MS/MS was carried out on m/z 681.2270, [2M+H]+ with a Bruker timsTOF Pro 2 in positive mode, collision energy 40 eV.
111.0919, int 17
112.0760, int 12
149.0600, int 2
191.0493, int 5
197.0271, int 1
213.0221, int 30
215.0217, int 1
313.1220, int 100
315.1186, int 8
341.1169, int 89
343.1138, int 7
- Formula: C15H20N2O5S
- SMILES: CC1(C)C(=O)NCCN1S(=O)(=O)c1ccc2c(c1)OCCCO2
